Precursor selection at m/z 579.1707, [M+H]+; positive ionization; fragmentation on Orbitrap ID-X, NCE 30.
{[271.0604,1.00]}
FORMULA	C27H30O14
FRAGMENTS	271.0604 C15H11O5+
CLASS	Phenylpropanoids and polyketides > Flavonoids > Flavonoid glycosides
GROUPS	phenol; alcohol; glycoside; benzene ring
SMILES	CC1OC(OC2C(Oc3cc(O)c4c(=O)cc(-c5ccc(O)cc5)oc4c3)OC(CO)C(O)C2O)C(O)C(O)C1O
NAME	Rhoifolin
